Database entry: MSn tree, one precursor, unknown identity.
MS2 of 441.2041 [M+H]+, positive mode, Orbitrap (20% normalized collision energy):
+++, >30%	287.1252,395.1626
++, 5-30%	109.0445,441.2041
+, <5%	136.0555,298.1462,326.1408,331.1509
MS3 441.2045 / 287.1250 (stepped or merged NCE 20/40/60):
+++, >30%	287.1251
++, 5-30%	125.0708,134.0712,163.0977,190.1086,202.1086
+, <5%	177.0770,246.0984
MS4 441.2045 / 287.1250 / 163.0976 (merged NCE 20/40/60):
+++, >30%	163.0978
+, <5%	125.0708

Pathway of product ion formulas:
C22H26FN6O3+, minus C9H11FO gives C13H15N6O2+
Anyone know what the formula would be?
C22H25FN6O3
Propose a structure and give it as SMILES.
CCOCCn1c(=O)c2c(nc(-n3nc(C)cc3C)n2Cc2ccccc2F)n(C)c1=O
